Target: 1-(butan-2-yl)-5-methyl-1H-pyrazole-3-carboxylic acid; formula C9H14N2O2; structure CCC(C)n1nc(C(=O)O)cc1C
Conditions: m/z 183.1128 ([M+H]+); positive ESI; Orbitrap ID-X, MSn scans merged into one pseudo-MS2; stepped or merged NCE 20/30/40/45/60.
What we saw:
41.0384 5 C3H5+
42.0338 7
53.0385 10
54.0338 17
56.0493 5
57.0696 25 C4H9+
69.0445 5 C3H5N2+
83.0601 14 C4H7N2+
97.0758 7 C5H9N2+
109.0396 82 C5H5N2O+
127.0500 66 C5H7N2O2+
141.0657 6 C6H9N2O2+
149.0710 3 C8H9N2O+
165.1022 8 C9H13N2O+
183.1128 100 C9H15N2O2+
